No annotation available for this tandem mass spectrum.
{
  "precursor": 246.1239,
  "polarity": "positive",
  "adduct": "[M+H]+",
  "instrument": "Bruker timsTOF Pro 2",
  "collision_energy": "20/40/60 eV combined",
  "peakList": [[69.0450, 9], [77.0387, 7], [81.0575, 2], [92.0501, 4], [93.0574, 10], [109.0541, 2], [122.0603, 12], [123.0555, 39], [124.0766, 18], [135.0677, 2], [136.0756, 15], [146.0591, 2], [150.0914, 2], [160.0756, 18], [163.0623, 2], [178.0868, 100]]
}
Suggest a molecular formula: C13H15N3O2. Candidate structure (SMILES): COc1ccc(NC(=O)CCn2cccn2)cc1.
